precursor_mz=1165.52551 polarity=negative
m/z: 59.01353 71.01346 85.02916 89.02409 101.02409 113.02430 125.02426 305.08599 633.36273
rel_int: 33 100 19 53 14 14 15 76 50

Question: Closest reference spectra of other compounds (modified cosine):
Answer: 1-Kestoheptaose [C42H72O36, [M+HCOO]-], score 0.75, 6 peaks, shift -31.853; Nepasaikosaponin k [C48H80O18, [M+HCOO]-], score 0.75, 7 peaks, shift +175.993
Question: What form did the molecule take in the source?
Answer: [M+HCOO]-
Question: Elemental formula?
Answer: C53H84O25
Question: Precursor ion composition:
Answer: C54H85O27-
Question: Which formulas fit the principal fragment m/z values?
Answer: 633.36273 C35H53O10-, 89.02409 C3H5O3-, 71.01346 C3H3O2-
Question: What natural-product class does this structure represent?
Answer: Terpenoids / Triterpenoids
Question: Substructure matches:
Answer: carboxylic acid; ester; alcohol; glycoside
Question: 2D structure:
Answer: O1C(CO)C(O)C(O)C(O)C1OCC1OC(OC(=O)C23CCC(C)(C)CC2C2=CCC4C5(C)CCC(OC6OCC(O)C(O)C6O)C(C)(C(=O)O)C5CCC4(C)C2(C)CC3O)C(O)C(OC2OC(CO)C(O)C(O)C2O)C1O
Question: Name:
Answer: Saponarioside G
Question: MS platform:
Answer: Orbitrap ID-X, MSn scans merged into one pseudo-MS2
Question: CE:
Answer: stepped or merged NCE 15/20/40/60
